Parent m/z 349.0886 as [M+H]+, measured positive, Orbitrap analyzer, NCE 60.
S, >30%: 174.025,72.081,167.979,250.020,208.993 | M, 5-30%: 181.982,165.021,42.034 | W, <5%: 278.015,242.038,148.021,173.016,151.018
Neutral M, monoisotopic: 348.0812. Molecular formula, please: C16H17ClN4OS. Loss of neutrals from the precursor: C4H9N (pyrrolidine) to 278.015. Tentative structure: Cc1nc2sc(C(c3ccccc3Cl)N3CCCC3)c(O)n2n1.
